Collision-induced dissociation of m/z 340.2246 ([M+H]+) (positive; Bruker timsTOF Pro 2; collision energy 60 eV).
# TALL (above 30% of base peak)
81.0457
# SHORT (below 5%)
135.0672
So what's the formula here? C18H25N7. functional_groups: tertiary amine, pyrrolidine, imidazole, pyrazole. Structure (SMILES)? CC(C)(C)n1cc(CN2CCC(Nc3ccc4nccn4n3)C2)cn1.
